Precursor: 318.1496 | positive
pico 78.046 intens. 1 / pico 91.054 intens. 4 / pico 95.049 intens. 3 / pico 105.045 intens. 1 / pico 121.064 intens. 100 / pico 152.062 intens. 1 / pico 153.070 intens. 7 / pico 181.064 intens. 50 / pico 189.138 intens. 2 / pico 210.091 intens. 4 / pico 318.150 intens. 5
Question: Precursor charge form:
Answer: [M+H]+
Question: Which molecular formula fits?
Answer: C21H19NO2
Question: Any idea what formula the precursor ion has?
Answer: C21H20NO2+
Question: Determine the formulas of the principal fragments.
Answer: 181.064 C13H9O+; 153.070 C12H9+; 121.064 C8H9O+
Question: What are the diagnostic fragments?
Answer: 121.064 = methoxybenzyl; 91.054 = benzyl/tropylium
Question: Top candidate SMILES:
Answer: COc1ccc(CNC(=O)c2ccccc2-c2ccccc2)cc1
Question: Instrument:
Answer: Orbitrap ID-X
Question: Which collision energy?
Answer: stepped or merged NCE 15/20/60
